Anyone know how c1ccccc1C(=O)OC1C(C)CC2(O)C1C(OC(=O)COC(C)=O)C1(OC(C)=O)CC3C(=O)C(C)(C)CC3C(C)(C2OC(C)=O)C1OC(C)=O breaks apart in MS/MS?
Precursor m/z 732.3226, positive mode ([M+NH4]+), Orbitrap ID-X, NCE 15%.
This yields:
295.1695	999
355.1906	915
655.2748	836	C35H43O12+
313.1797	270
267.1743	227
277.1603	171
533.2372	141	C28H37O10+
337.1799	139
397.2011	104	C24H29O5+
